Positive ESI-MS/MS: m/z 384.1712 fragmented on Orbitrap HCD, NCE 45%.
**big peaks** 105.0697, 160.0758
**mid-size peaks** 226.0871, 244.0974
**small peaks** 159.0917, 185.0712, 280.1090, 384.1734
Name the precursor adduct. [M+H]+. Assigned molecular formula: C24H21N3O2. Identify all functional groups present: amide, benzene ring, pyridine. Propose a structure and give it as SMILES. C(=O)(Nc1cc(C)nc2ccccc12)c1cccn(Cc2ccccc2C)c1=O.
